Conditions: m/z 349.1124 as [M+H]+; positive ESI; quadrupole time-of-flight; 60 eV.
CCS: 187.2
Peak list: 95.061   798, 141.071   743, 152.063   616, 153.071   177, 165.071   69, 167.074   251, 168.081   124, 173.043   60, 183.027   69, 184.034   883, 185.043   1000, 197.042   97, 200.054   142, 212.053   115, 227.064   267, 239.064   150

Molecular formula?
C19H16N4OS
Structure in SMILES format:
Cc1cnn(CC(=O)Nc2nc(-c3ccc4ccccc4c3)cs2)c1
